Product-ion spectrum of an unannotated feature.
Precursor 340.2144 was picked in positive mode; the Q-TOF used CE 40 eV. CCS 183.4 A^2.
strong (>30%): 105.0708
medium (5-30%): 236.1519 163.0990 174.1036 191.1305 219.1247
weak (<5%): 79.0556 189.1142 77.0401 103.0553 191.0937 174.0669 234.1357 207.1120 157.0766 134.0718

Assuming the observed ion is [M+H]+, M is 340.2144 - 1.0073 = 339.2071 Da.
Tolerance 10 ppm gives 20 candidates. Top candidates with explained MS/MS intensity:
C16H26FN5O2 +0.2 ppm, 98%
C17H30N3O2P -1.3 ppm, 92%
C19H25N5O +3.6 ppm, 100%
C16H29N5OS -6.4 ppm, 98%
C18H29NO5 +7.5 ppm, 98%
Tie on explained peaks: C19H25N5O vs C18H29NO5. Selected C19H25N5O at +3.6 ppm, RDBE 10.
Taking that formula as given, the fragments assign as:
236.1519 C11H18N5O+, loss of C8H8
219.1247 C11H15N4O+, loss of C8H11N
191.1305 C10H15N4+, loss of C9H11NO
189.1142 C10H13N4+, loss of C9H13NO
174.1036 C10H12N3+, loss of C9H14N2O
163.0990 C8H11N4+, loss of C11H15NO
105.0708 C8H9+, loss of C11H17N5O
79.0556 C6H7+, loss of C13H19N5O
77.0401 C6H5+, loss of C13H21N5O; phenyl
Annotation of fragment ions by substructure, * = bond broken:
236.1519 *NC1CCN(c2nc(C(N)=O)nc(C)c2C)C1
219.1247 *C1CCN(c2nc(C(N)=O)nc(C)c2C)C1
191.1305 *NC1CCN(c2nc(*)nc(C)c2C)C1
189.1142 *NC1CCN(c2nc(*)nc(C)c2C)C1
Assigned: 4,5-dimethyl-6-[(3R)-3-{[(4-methylphenyl)methyl]amino}pyrrolidin-1-yl]pyrimidine-2-carboxamide / C19H25N5O / Cc1ccc(CNC2CCN(c3nc(C(N)=O)nc(C)c3C)C2)cc1
